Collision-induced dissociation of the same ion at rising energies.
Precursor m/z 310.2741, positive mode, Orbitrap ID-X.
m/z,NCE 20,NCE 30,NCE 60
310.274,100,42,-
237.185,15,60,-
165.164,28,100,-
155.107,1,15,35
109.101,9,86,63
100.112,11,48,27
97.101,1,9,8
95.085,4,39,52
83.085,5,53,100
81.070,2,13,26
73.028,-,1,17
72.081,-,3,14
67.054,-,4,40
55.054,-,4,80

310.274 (C19H36NO2+) is most intense at low collision energy but is overtaken by 83.085 (C6H11+) at high collision energy.
In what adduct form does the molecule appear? [M+H]+
Which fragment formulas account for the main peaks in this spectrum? 237.185 C15H25O2+, 165.164 C12H21+, 155.107 C9H15O2+, 109.101 C8H13+, 100.112 C6H14N+, 95.085 C7H11+, 83.085 C6H11+, 81.070 C6H9+
Chemical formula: C19H35NO2
Which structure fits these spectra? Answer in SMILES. CCN(CC)CCOC(=O)C1(C2CCCCC2)CCCCC1
Known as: dicyclomine
